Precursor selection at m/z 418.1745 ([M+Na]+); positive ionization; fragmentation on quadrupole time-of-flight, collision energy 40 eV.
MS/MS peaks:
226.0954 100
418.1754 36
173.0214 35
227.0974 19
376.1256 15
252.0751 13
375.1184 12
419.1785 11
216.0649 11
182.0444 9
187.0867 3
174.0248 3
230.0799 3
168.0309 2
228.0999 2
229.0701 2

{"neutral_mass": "395.1845", "precursor_ion": "C22H25N3NaO4+", "fragments": "376.1256 C19H19N3NaO4+, 375.1184 C19H18N3NaO4+, 252.0751 C12H11N3NaO2+, 226.0954 C11H13N3NaO+, 187.0867 C11H11N2O+, 173.0214 C8H6NaO3+", "formula": "C22H25N3O4", "rdbe": "12", "smiles": "c1ccc2cnn(CC(C)NC(=O)c3ccc(OC)cc3OC(C)C)c(=O)c2c1", "name": "4-methoxy-N-[1-(1-oxo-1,2-dihydrophthalazin-2-yl)propan-2-yl]-2-(propan-2-yloxy)benzamide"}
